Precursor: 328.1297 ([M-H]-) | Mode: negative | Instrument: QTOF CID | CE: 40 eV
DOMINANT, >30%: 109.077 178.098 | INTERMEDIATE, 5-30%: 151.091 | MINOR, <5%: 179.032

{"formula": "C17H19N3O4", "fragments": "178.098 C9H12N3O-; 109.077 C6H9N2-", "rdbe": "10", "smiles": "Cc1nn(C)c(C)c1C(=O)N1CCOc2ccccc2C1C(=O)O", "name": "4-(1,3,5-trimethyl-1H-pyrazole-4-carbonyl)-2,3,4,5-tetrahydro-1,4-benzoxazepine-5-carboxylic acid"}
